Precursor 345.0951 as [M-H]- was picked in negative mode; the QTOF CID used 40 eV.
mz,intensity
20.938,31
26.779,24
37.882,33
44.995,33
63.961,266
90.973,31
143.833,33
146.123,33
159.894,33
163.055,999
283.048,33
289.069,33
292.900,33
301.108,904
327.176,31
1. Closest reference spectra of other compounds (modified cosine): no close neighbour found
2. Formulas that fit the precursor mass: C14H22N2O4S2 (+0.8 ppm), C12H21F3N2O2S2 (+7.9 ppm), C17H15F5O2 (+9.1 ppm); 93 CHNOPSFCl formulas within 10 ppm
3. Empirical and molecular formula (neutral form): C14H22N2O4S2
4. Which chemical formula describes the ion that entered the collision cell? C14H21N2O4S2-
5. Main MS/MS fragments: 289.069 C11H17N2O3S2-, 283.048 C13H15O3S2-, 90.973 CHNO2S-, 63.961 O2S-
6. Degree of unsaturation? 5
7. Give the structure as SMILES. CN1CCN(S(=O)(=O)c2cc(C(=O)O)sc2C(C)(C)C)CC1
